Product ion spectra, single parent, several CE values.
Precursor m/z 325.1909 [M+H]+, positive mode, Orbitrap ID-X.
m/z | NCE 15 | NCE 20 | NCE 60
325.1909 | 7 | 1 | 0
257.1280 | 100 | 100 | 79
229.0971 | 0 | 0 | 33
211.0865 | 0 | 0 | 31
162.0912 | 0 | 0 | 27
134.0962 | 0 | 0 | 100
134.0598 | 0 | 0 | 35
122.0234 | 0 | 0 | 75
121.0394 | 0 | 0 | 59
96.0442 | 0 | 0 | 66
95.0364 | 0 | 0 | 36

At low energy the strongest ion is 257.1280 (C15H17N2O2+), but at high energy 134.0962 (C9H12N+) outgrows it.
So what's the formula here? C20H24N2O2. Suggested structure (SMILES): CCN(C(=O)c1ccnc(OC2CCCC2)c1)c1ccccc1C.
